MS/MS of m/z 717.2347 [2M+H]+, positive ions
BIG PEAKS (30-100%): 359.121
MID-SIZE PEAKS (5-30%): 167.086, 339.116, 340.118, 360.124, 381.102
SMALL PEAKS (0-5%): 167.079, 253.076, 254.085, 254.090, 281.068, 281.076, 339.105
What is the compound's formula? C19H16F2N2O3
Which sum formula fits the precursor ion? C38H33F4N4O6+
Peak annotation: 167.086 C13H11+
Which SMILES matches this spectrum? Cc1onc(OC(F)F)c1NC(=O)C(c1ccccc1)c1ccccc1
Name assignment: N-[3-(difluoromethoxy)-5-methyl-1,2-oxazol-4-yl]-2,2-diphenylacetamide
Which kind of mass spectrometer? Bruker timsTOF Pro 2
Collision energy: 20/40/60 eV combined
CCS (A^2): 246.1
